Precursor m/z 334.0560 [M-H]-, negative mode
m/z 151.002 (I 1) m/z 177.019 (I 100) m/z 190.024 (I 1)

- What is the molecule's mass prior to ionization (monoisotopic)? 335.0628
- Candidate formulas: C10H20Cl2FN3O2S (-1.4 ppm), C16H14FNO4S (+1.5 ppm), C9H23ClN3O2PS2 (-7.5 ppm); 87 CHNOPSFCl formulas within 10 ppm
- Chemical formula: C16H14FNO4S
- Structure, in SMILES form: O=C(O)C1COCCN1C(=O)c1ccc(-c2ccc(F)cc2)s1
- What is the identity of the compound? 4-[5-(4-fluorophenyl)thiophene-2-carbonyl]morpholine-3-carboxylic acid
- Instrument: Bruker timsTOF Pro 2
- CE: 60 eV
- Collision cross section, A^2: 181.4
